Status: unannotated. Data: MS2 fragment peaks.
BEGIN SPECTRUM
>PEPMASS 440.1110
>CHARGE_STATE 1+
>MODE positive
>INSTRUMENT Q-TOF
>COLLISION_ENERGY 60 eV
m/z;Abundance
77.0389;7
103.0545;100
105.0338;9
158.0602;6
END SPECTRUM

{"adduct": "[M+H]+", "neutral_mass": "439.1024", "precursor_ion": "C22H22N3O3S2+", "fragments": "158.0602 C10H8NO+, 77.0389 C6H5+", "diagnostic_ions": "77.0389 = phenyl", "formula": "C22H21N3O3S2", "rdbe": "14", "groups": "methoxy; thioether; benzene ring; thiophene; pyrimidine", "smiles": "COCCn1c(SCc2ncc(-c3ccccc3)o2)nc2sc3c(c2c1=O)CCC3"}
